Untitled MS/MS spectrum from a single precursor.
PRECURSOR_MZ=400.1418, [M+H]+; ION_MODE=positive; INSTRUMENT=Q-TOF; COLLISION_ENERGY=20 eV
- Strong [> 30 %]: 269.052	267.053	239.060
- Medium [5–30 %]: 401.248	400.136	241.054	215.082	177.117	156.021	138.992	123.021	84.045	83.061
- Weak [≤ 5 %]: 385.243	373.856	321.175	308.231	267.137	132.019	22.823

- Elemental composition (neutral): C21H22ClN3O3
- What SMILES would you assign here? NC(=O)CCC(NC(=O)c1ccc(Cl)cc1)C(=O)Nc1ccc2c(c1)CCC2
